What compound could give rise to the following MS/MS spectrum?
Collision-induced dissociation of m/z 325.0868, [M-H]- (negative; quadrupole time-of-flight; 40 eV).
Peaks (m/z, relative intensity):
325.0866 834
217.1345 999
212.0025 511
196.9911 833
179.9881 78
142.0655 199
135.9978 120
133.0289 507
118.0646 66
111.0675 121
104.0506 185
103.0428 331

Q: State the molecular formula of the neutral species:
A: C14H18N2O5S
Q: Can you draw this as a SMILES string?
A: CN1CCOC(CNS(=O)(=O)c2ccc3c(c2)C(=O)OC3)C1
